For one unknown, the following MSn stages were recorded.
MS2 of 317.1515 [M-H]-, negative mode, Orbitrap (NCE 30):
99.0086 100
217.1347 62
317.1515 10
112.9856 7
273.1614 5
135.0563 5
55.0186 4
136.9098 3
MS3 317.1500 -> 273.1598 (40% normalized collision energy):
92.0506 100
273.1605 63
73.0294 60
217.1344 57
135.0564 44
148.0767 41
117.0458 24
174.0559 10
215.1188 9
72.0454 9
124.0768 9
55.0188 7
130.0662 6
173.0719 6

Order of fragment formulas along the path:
C17H21N2O4- -(CO2)-> C16H21N2O2-
1. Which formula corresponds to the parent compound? C17H22N2O4
2. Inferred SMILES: O=C(O)CCC(=O)Nc1ccccc1C(=O)N1CCCCCC1
